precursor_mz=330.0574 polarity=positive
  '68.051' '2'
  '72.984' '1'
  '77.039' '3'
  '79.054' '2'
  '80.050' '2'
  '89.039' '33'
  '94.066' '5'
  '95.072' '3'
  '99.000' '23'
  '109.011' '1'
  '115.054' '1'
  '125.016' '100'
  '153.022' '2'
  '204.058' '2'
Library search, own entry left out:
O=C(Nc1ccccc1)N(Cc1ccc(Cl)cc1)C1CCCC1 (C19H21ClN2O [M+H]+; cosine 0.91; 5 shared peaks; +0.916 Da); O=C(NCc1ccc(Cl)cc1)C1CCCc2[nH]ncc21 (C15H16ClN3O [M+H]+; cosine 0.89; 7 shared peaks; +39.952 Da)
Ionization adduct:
[M+H]+
Candidate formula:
C14H16ClNO4S
What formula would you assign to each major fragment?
125.016 C7H6Cl+; 94.066 C6H8N+; 89.039 C7H5+; 77.039 C6H5+
Detected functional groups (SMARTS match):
carboxylic acid, sulfonamide, benzene ring, pyrrolidine, aryl chloride
Structure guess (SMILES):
c1cc(C)cc(S(=O)(=O)N2C3CCC2C(C(=O)O)C3)c1Cl
Which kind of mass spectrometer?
Bruker timsTOF Pro 2
Energy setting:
60 eV
Collision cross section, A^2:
163.2
